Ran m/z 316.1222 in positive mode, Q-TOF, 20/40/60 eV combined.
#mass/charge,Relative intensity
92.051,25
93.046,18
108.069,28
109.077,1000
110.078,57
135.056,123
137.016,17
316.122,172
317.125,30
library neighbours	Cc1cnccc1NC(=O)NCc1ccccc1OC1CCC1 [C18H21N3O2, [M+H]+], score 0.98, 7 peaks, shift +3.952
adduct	[M+H]+
neutral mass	315.1138
formula	C17H18ClN3O
rdbe	10
smiles	Cc1cnccc1NC(=O)NC1(c2ccc(Cl)cc2)CCC1
